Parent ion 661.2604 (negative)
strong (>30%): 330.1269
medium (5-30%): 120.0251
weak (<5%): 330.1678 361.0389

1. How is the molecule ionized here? [2M-H]-
2. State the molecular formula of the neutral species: C17H18FN3O3
3. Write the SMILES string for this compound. N#Cc1cc(C(=O)NC2CCC(=O)NC2C2CCCO2)ccc1F
4. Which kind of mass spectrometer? Bruker timsTOF Pro 2
5. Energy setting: stepped 20/40/60 eV
6. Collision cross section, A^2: 251.3
